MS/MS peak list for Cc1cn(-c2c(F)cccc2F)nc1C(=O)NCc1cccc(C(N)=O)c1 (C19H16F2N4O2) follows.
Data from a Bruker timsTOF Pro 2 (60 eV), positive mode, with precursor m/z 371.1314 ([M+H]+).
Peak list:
<m_z>77.0387 79.0542 89.0391 91.0543 104.0498 105.0573 106.0655 116.0500 120.0250 126.0339 134.0605 140.0312 146.0406 148.0309 153.0435 164.0310 166.0470 173.0515 193.0578 221.0525</m_z>
<I>12 15 4 3 3 3 27 5 12 3 29 52 6 5 11 5 12 21 4 100</I>
<annotation>"C6H5+" "C6H7+" "C7H5+" "C7H7+" "C7H6N+" "" "C7H8N+" "C8H6N+" "" "C9H4N+" "C8H8NO+" "" "" "" "C10H5N2+" "C9H4F2N+" "" "C10H6FN2+" "C10H7F2N2+" "C11H7F2N2O+"</annotation>
